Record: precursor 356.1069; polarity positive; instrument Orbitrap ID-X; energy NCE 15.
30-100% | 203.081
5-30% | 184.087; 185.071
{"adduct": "[M+H]+", "neutral_mass": "355.0991", "formula": "C18H17N3O3S", "rdbe": "12", "smiles": "Cc1ccc(S(=O)(=O)NC(=O)c2cc(C)n(-c3ccccc3)n2)cc1"}
